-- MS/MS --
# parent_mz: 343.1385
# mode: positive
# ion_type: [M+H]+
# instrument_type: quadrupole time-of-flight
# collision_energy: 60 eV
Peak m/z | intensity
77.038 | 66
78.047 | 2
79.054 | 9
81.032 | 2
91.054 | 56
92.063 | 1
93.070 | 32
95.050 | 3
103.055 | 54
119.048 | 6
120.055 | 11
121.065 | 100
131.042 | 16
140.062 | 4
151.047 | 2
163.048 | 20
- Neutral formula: C15H17F3N4O2
- SMILES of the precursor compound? Cn1cc(CNC(=O)NC2CCCc3occc32)c(C(F)(F)F)n1
- State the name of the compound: 3-{[1-methyl-3-(trifluoromethyl)-1H-pyrazol-4-yl]methyl}-1-(4,5,6,7-tetrahydro-1-benzofuran-4-yl)urea
